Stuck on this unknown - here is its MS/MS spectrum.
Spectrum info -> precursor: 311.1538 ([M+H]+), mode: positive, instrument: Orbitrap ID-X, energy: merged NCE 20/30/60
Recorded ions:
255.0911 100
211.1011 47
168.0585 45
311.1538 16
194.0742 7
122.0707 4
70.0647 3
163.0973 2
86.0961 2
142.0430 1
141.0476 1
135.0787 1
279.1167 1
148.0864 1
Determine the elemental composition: C14H22N4O2S. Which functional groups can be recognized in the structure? aniline nitrogen, carbamate, thioether, piperazine, pyrimidine. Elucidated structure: CSc1nccc(N2CCN(C(=O)OC(C)(C)C)CC2)n1.
